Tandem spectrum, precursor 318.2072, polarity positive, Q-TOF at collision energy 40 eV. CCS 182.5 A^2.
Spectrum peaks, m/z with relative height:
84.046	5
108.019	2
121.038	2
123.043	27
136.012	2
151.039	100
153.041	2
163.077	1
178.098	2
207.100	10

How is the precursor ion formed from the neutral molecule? [M+H-NH3]+
State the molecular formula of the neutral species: C19H30N2O3
functional_groups: amide, methoxy, primary amine, benzene ring, piperidine
In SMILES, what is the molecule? CC(C)COc1ccc(C(=O)N2CCCC(C(C)N)C2)cc1OC
